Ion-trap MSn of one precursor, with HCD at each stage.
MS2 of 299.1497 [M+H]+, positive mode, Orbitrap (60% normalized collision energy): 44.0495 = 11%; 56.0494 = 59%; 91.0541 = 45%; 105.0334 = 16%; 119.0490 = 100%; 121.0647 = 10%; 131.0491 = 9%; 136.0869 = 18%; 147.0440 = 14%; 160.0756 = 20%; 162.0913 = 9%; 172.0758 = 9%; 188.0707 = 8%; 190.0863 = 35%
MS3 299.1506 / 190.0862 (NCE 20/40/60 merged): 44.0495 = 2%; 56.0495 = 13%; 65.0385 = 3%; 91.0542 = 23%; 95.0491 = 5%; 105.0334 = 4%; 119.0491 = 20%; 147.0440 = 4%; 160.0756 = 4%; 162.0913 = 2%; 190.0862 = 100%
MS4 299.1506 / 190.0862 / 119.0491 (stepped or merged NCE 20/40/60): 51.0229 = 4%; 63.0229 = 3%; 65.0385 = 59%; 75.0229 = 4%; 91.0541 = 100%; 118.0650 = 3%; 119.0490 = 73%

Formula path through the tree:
C16H19N4O2+, minus C5H7N3 gives C11H12NO2+, minus C3H5NO gives C8H7O+
FORMULA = C16H18N4O2
SMILES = c1ccc2c(c1)OCC(=O)N(CCNc1ncc(C)cn1)C2
